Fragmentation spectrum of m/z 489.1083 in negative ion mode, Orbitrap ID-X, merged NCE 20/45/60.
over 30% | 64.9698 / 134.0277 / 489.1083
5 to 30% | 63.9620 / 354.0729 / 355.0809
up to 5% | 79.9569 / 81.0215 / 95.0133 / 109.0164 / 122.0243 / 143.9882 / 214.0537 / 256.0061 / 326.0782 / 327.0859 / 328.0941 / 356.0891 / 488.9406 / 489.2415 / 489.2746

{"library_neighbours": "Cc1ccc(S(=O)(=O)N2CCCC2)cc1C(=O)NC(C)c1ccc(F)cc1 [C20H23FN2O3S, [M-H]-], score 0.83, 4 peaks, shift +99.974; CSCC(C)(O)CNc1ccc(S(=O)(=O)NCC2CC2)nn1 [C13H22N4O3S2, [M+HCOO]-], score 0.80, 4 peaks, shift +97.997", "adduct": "[M-H]-", "formula": "C24H21F3N2O4S", "smiles": "O=C(Cn1cc(S(=O)(=O)N2CCCC2)ccc1=O)c1ccc(-c2cccc(C(F)(F)F)c2)cc1", "name": "TBOPP"}
